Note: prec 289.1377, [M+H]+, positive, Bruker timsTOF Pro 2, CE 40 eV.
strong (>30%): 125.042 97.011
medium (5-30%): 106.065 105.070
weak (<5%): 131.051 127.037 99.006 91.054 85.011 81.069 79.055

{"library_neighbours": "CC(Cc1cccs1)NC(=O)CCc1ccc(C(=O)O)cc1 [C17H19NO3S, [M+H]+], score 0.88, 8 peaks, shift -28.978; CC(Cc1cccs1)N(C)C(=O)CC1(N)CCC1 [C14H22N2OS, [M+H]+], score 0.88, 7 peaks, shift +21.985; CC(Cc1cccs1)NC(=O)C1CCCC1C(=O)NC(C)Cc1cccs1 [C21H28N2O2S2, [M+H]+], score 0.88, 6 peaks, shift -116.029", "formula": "C16H20N2OS", "fragments": "125.042 C7H9S+; 106.065 C7H8N+; 97.011 C5H5S+", "diagnostic_ions": "91.054 = benzyl/tropylium", "smiles": "CC(Cc1cccs1)NC(=O)CC(N)c1ccccc1", "name": "3-amino-3-phenyl-N-[1-(thiophen-2-yl)propan-2-yl]propanamide"}
